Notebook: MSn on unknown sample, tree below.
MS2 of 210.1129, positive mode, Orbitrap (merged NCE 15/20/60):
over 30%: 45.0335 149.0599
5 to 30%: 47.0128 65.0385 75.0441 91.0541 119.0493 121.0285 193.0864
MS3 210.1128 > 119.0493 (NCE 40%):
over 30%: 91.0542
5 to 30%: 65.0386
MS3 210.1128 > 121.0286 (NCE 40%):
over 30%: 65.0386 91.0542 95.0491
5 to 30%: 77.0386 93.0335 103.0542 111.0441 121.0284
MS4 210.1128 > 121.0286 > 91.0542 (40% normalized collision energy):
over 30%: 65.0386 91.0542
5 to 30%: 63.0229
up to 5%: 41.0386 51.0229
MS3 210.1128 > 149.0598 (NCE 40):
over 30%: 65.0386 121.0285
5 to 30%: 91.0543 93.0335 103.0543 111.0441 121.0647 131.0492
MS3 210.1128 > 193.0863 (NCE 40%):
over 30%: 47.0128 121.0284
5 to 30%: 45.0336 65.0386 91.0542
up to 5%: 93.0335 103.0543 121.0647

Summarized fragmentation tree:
C11H16NO3+ -(C3H9NO2)-> C8H7O+
C11H16NO3+ -(C4H11NO)-> C7H5O2+
C11H16NO3+ -(C2H7NO)-> C9H9O2+
C11H16NO3+ -(H3N)-> C11H13O3+
{"adduct": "[M+H]+", "formula": "C11H15NO3", "smiles": "c1cccc(C(N)=O)c1OCCOCC", "name": "Etosalamide"}
